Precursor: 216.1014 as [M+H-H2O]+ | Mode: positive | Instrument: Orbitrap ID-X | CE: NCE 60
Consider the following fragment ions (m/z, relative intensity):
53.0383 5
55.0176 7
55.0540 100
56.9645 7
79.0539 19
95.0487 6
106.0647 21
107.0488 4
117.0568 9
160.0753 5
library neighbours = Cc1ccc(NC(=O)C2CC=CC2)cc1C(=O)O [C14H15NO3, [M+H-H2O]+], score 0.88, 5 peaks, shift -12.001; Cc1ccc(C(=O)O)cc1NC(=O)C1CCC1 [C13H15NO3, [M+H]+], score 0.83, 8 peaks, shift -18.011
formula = C13H15NO3
precursor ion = C13H14NO2+
fragments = 160.0753 C10H10NO+, 117.0568 C8H7N+, 106.0647 C7H8N+, 95.0487 C6H7O+, 79.0539 C6H7+, 55.0540 C4H7+, 55.0176 C3H3O+, 53.0383 C4H5+
smiles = Cc1ccc(NC(=O)C2CCC2)cc1C(=O)O
name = 5-(Cyclobutanecarboxamido)-2-methylbenzoic acid
